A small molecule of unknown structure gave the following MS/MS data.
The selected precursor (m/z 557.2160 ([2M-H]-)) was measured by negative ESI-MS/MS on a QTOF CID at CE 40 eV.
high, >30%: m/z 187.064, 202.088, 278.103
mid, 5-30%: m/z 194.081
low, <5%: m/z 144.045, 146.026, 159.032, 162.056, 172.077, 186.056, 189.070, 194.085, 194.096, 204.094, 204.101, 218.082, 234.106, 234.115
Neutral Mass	279.1107
Precursor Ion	C28H33N2O10-
Formula	C14H17NO5
Name	2-[N-cyclopropyl-1-(2,4-dimethoxyphenyl)formamido]acetic acid
Smiles	COc1ccc(C(=O)N(CC(=O)O)C2CC2)c(OC)c1
